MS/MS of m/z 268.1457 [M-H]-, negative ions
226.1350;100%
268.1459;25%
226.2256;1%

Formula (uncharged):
C16H19N3O
From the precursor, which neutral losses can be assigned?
C2H2O (ketene) to 226.1350
Equivalents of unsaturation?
9
What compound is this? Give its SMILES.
C1C(c2nc(-c3ccccc3)c[nH]2)CCCN1C(C)=O
Instrument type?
Bruker timsTOF Pro 2
Collision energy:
20 eV
CCS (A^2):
169.6
